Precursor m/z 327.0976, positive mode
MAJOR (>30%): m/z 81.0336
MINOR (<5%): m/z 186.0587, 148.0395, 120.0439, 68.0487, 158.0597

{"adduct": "[M+H]+", "formula": "C17H14N2O5", "smiles": "c1ccoc1CN1C(=O)c2ccccc2N2C(=O)CCC12C(=O)O", "instrument": "Bruker timsTOF Pro 2", "collision_energy": "40 eV", "ccs": "166.6"}
